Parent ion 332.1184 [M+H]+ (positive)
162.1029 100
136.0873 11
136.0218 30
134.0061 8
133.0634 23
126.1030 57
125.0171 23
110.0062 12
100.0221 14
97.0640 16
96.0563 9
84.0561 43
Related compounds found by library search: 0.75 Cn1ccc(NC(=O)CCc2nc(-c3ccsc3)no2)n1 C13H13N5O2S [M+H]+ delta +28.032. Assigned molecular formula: C15H17N5O2S. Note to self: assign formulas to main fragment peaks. 162.1029 C9H12N3+, 136.0873 C7H10N3+, 126.1030 C6H12N3+, 125.0171 C5H5N2S+, 84.0561 C3H6N3+. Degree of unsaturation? 10. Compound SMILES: CCCc1cc(NC(=O)CCc2nc(-c3ccsc3)no2)n[nH]1. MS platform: Bruker timsTOF Pro 2. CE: 60 eV. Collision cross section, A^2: 181.3.
